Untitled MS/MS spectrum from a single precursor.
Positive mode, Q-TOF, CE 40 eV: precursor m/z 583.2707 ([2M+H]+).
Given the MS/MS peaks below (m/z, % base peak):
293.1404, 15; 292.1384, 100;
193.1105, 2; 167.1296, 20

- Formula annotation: C11H16F3N5O
- Which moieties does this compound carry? urea; trifluoromethyl
- SMILES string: Cn1c(CNC(=O)NCC(F)(F)F)nnc1C1CCC1
